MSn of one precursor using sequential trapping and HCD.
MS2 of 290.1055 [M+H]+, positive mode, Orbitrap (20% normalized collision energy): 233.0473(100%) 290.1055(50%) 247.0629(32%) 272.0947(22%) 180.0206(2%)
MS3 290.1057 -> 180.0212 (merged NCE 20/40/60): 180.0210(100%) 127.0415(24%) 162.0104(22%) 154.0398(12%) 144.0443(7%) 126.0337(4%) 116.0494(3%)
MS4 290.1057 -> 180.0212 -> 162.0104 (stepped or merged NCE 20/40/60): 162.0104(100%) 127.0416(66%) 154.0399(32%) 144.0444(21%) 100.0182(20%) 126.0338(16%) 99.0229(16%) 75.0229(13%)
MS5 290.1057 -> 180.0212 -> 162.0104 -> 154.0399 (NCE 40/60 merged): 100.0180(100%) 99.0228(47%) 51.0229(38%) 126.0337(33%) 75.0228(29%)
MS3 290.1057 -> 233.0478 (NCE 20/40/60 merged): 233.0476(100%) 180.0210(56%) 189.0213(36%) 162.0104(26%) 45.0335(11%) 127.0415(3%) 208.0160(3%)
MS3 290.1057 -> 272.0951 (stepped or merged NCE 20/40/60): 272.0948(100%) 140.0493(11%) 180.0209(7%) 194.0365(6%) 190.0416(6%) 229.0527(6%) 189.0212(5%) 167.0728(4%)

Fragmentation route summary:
C15H17ClN3O+ -(C3H7N)-> C12H10ClN2O+
C15H17ClN3O+ -(H2O)-> C15H15ClN3+
Formula: C15H16ClN3O. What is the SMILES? CN1CCN(C(=O)c2cc(Cl)c3ccccc3n2)CC1.
